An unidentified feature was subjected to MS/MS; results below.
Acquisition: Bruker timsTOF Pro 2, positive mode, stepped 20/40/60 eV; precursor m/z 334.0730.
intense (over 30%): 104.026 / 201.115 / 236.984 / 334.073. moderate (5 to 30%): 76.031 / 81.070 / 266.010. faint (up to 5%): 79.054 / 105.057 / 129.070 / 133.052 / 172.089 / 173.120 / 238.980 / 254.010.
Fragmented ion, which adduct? [M+H]+
MolecularFormula: C14H14F3NO3S
Which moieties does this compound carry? amide; benzene ring; trifluoromethyl
Q: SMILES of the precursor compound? C=C1CCN(C(=O)c2ccc(S(=O)(=O)C(F)(F)F)cc2)CC1
